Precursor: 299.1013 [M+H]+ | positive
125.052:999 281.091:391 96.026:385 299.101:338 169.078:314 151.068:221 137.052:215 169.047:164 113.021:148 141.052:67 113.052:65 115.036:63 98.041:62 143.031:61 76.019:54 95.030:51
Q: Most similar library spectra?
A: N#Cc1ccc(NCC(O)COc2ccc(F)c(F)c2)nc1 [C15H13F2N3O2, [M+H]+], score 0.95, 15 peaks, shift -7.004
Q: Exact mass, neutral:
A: 298.0929
Q: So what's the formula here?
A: C14H13F3N2O2
Q: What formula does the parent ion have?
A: C14H14F3N2O2+
Q: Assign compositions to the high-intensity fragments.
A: 281.091 C14H12F3N2O+
Q: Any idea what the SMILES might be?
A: OC(CNc1cccc(F)n1)COc1ccc(F)c(F)c1
Q: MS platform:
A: Bruker timsTOF Pro 2
Q: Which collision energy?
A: 20/40/60 eV combined
Q: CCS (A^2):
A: 166.8
